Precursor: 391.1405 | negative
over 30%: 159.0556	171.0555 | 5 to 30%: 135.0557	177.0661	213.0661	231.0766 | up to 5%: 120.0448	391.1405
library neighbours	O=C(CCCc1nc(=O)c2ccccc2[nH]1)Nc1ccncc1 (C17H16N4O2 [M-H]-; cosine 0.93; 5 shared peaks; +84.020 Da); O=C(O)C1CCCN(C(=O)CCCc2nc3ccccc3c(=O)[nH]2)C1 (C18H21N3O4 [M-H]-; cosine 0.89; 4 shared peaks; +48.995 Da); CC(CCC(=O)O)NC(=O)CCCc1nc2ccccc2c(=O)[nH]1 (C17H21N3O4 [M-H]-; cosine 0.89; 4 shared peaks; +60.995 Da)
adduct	[M-H]-
candidate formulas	C16H29ClN4OS2 (+1.6 ppm), C21H20N4O4 (-1.7 ppm), C15H29N4O2PS2 (+2.1 ppm), C11H21ClF4N8O (+3.8 ppm), C12H27F2N4O4PS (+4.9 ppm); 68 CHNOPSFCl formulas within 5 ppm
formula	C21H20N4O4
fragments	177.0661 C9H9N2O2-, 171.0555 C10H7N2O-, 159.0556 C9H7N2O-
smiles	CN1C(=O)COc2cc(NC(=O)CCCc3nc(=O)c4ccccc4[nH]3)ccc21
instrument	Orbitrap ID-X
collision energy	45% (normalized)
